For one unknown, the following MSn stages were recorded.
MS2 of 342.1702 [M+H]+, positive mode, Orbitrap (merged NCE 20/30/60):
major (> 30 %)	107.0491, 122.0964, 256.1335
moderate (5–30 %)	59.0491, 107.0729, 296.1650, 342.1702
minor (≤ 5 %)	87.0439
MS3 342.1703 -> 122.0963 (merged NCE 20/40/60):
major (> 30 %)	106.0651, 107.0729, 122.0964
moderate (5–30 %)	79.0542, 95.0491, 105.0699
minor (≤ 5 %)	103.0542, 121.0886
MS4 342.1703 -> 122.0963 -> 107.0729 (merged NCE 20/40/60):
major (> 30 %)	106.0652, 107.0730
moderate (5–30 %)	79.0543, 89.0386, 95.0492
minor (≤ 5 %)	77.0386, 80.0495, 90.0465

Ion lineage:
C20H24NO4+ -(C12H12O4)-> C8H12N+ -(CH3)-> C7H9N+
Q: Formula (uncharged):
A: C20H23NO4
Q: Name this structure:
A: Efaproxiral
Q: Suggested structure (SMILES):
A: Cc1cc(C)cc(NC(=O)Cc2ccc(OC(C)(C)C(=O)O)cc2)c1
